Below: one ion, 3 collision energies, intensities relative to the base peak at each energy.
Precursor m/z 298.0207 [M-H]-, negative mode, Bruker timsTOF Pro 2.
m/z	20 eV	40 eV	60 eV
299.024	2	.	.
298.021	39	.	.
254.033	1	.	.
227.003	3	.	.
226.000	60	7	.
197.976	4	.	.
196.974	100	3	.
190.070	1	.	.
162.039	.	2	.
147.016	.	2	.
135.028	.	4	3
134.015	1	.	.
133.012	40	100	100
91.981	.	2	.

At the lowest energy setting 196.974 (C8H5O2S2-) is the base peak; at the highest, 133.012 (C8H5S-) is.
From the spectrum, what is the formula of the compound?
C12H13NO4S2
Connectivity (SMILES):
C(=O)(O)C(C)N(C)S(=O)(=O)c1csc2ccccc12
